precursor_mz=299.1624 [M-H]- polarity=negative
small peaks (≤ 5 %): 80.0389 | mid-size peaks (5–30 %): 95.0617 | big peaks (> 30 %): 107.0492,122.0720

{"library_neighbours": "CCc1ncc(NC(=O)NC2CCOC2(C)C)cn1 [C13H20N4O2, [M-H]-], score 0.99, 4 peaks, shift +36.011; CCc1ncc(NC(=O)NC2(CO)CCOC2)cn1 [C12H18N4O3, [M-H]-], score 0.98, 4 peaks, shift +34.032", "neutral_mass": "300.1699", "candidate_formulas": "C15H20N6O (-0.6 ppm), C15H25FN2OS (+8.4 ppm), C19H24O3 (-9.6 ppm); 22 CHNOPSFCl formulas within 10 ppm", "formula": "C15H20N6O", "smiles": "CCc1ncc(NC(=O)Nc2cnn(C3CCCC3)c2)cn1", "name": "3-(1-cyclopentyl-1H-pyrazol-4-yl)-1-(2-ethylpyrimidin-5-yl)urea", "instrument": "Bruker timsTOF Pro 2", "collision_energy": "60 eV", "ccs": "183.6"}
